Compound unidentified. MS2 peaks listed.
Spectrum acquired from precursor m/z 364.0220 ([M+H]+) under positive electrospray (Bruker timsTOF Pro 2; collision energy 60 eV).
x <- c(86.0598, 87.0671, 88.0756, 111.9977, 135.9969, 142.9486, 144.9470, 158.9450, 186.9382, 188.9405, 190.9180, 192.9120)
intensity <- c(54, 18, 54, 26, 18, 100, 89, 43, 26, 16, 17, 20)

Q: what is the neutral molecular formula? C13H18BrNO4S
Proper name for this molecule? 4-(5-bromo-2-propoxybenzenesulfonyl)morpholine
Putative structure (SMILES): CCCOc1ccc(Br)cc1S(=O)(=O)N1CCOCC1
